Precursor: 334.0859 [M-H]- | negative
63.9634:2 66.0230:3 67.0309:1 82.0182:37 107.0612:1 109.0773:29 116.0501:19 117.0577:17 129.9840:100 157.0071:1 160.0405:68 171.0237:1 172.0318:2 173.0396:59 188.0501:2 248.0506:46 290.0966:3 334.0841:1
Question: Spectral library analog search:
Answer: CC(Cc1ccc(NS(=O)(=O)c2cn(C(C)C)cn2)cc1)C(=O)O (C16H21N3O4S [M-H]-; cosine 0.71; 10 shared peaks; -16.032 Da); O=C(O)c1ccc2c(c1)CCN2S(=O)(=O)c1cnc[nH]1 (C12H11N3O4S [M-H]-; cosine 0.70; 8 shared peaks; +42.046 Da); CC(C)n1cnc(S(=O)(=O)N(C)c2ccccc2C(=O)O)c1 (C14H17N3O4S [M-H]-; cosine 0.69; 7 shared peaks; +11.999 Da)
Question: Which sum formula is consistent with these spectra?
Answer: C15H17N3O4S
Question: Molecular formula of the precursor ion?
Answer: C15H16N3O4S-
Question: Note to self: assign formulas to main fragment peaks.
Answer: 248.0506 C11H10N3O2S-, 160.0405 C9H6NO2-, 129.9840 C3H2N2O2S-, 116.0501 C8H6N-, 109.0773 C6H9N2-, 66.0230 C3H2N2-
Question: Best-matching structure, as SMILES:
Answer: CC(C)n1cnc(S(=O)(=O)N2CCc3c(C(=O)O)cccc32)c1
Question: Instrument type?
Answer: Bruker timsTOF Pro 2
Question: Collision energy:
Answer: 40 eV
Question: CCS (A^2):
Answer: 170.6
